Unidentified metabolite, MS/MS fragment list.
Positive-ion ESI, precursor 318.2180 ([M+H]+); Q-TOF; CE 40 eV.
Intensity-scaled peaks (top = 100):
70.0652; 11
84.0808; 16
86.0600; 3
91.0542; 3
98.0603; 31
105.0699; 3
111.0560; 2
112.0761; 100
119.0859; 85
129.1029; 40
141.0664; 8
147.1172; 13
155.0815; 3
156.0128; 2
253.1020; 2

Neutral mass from [M+H]+: 318.2180 - 1.0073 = 317.2107 Da.
Candidate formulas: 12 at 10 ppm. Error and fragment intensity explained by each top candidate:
C18H27N3O2 +1.2 ppm, 99%
C15H28FN3O3 -2.4 ppm, 66%
C16H32NO3P -4.0 ppm, 50%
C11H24FN9O +6.1 ppm, 96%
C15H31N3O2S -9.4 ppm, 66%
Rather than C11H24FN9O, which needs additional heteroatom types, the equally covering C18H27N3O2 is selected (+1.2 ppm, RDBE 7).
Reading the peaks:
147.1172 C11H15+, loss of C7H13N3O2
129.1029 C6H13N2O+, loss of C12H15NO
119.0859 C9H11+, loss of C9H17N3O2
112.0761 C6H10NO+, loss of C12H18N2O
98.0603 C5H8NO+, loss of C13H20N2O
84.0808 C5H10N+, loss of C13H18N2O2; tetrahydropyridinium (piperidine type)
70.0652 C4H8N+, loss of C14H20N2O2
It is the C18H27N3O2 compound drawn as Cc1cc(C)cc(CC(C)NC(=O)NC2CCC(=O)N(C)C2)c1.
